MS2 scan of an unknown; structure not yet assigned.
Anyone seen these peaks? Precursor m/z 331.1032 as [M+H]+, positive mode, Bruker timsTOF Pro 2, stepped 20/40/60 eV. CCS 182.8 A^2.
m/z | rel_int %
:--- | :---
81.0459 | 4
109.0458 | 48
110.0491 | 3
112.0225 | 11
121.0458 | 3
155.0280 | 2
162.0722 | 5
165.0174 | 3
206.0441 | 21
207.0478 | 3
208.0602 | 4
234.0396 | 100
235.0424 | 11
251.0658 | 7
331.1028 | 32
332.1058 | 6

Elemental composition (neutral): C16H15FN4OS
What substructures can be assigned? amide, benzene ring, pyrazole, thiazole, aryl fluoride
Connectivity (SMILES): O=C(NCc1cc[nH]n1)c1sc(Cc2ccc(F)cc2)nc1C
Compound: 2-[(4-fluorophenyl)methyl]-4-methyl-N-[(1H-pyrazol-3-yl)methyl]-1,3-thiazole-5-carboxamide
